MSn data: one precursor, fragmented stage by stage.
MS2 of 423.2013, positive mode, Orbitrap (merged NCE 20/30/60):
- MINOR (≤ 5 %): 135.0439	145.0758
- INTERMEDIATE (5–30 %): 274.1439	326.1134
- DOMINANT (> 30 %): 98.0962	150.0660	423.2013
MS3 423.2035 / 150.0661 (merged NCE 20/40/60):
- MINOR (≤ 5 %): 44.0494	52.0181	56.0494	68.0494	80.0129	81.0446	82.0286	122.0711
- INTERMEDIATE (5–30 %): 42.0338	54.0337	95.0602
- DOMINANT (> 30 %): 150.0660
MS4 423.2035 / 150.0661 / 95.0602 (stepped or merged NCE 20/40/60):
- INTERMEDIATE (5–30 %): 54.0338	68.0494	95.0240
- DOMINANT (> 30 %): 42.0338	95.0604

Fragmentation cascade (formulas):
C23H27N4O4+, minus C16H19NO3 gives C7H8N3O+, minus C2HNO gives C5H7N2+
{"adduct": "[M+H]+", "formula": "C23H26N4O4", "smiles": "Cc1cn2nc(OCC3CCN(C(=O)CC4COc5ccccc5O4)CC3)ccc2n1"}
